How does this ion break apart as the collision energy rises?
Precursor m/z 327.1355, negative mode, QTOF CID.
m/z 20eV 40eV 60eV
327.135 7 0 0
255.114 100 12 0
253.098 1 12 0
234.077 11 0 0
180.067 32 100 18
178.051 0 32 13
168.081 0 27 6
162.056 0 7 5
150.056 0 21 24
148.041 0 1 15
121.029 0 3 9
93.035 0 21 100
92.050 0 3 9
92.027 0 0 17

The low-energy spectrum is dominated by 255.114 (C15H15N2O2-), the high-energy spectrum by 93.035 (C6H5O-).
Which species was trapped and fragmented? [M-H]-. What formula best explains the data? C18H20N2O4. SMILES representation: CC(Oc1cccc(C(=O)NCCO)c1)C(=O)Nc1ccccc1.
